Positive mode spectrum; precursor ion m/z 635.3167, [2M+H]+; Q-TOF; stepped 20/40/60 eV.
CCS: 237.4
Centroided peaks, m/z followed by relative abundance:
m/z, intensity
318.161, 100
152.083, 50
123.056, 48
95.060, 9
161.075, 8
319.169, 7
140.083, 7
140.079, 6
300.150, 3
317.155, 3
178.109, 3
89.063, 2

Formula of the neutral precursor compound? C17H20FN3O2
Elucidated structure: c1cc(F)ccc1C1OCCC1CNC(=O)Cc1cc(C)[nH]n1
